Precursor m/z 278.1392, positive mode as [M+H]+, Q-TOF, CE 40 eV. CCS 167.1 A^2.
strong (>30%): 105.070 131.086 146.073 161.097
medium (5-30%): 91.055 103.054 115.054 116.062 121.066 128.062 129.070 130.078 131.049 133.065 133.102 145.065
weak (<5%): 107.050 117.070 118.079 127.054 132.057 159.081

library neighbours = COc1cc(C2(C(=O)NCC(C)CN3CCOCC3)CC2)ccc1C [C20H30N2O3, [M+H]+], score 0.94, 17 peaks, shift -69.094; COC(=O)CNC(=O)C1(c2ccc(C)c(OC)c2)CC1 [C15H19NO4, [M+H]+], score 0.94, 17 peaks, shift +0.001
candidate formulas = C15H19NO4 (+1.9 ppm), C12H20FNO5 (-2.3 ppm), C13H21F2NOS (+2.6 ppm), C10H19F4NO3 (+6.6 ppm), C13H16FN5O (-7.1 ppm); 15 CHNOPSFCl formulas within 10 ppm
formula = C15H19NO4
smiles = COc1cc(C2(C(=O)NCCC(=O)O)CC2)ccc1C
